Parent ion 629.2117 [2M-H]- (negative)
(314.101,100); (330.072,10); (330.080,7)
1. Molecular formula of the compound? C15H16F3NO3
2. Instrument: Bruker timsTOF Pro 2
3. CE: 20 eV
4. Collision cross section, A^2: 246.0
